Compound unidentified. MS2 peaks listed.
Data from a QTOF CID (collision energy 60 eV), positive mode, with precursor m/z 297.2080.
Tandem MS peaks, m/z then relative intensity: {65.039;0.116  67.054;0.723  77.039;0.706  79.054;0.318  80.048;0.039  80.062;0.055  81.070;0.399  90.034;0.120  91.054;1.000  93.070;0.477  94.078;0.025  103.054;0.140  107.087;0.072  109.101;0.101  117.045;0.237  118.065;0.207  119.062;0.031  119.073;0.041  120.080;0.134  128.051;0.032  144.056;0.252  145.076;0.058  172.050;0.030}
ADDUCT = [M+H]+
DIAGNOSTIC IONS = 91.054 = benzyl/tropylium; 77.039 = phenyl
FORMULA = C18H24N4
SMILES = CC12CC1CCCC2NCc1ccc(Cn2cncn2)cc1
